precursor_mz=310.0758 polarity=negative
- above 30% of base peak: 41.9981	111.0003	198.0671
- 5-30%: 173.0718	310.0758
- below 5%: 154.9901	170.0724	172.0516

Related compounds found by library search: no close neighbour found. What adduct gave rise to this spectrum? [M-H]-. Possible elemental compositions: C13H15FN3O3P (-1.4 ppm), C17H14ClN3O (+1.7 ppm), C11H18FNO6S (-2.6 ppm), C9H18ClF4N3S (-4.9 ppm); 27 CHNOPSFCl formulas within 5 ppm. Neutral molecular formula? C17H14ClN3O. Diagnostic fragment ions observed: 41.9981 = cyanate. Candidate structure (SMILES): Cc1nc2ccc(NC(=O)c3ccc(Cl)cc3)cc2nc1C. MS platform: Orbitrap ID-X. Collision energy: NCE 60.
